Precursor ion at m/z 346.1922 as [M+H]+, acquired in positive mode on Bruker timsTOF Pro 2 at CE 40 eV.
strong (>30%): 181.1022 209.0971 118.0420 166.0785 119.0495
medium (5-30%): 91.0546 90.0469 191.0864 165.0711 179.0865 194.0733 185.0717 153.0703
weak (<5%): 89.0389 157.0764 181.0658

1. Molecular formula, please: C22H23N3O
2. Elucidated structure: O=C(c1cccc(Cn2ccnc2)c1)N1CCCC1Cc1ccccc1
